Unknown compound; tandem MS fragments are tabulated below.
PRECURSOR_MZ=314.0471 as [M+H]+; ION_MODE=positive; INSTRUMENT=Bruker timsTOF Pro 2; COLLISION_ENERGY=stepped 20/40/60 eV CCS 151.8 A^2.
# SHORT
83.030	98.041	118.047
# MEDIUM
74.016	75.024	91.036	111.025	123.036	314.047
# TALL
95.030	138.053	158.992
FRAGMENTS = 138.053 C5H7F3N+, 123.036 C3H9NO2S+, 118.047 C5H6F2N+, 91.036 C4H5F2+
FORMULA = C11H11F4NO3S
GROUPS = sulfonamide; benzene ring; trifluoromethyl; aryl fluoride
SMILES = O=S(=O)(NC1(C(F)(F)F)CCOC1)c1ccccc1F
